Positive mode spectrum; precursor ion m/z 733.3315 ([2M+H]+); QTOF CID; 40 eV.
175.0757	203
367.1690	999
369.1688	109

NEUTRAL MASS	366.1613
FORMULA	C18H26N2O4S
FRAGMENTS	175.0757 C11H11O2+
RDBE	7
SMILES	CC1(C)COc2c(C(=O)N3CCC(CNS(C)(=O)=O)CC3)cccc21
NAME	N-{[1-(3,3-dimethyl-2,3-dihydro-1-benzofuran-7-carbonyl)piperidin-4-yl]methyl}methanesulfonamide
